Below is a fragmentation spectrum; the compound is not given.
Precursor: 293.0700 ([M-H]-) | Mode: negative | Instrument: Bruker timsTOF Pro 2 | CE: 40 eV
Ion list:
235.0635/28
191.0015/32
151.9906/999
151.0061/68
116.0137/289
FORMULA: C14H15ClN2O3
GROUPS: amide; nitrile; benzene ring; aryl chloride
SMILES: N#Cc1ccc(OCC(=O)NCC2CCCO2)cc1Cl
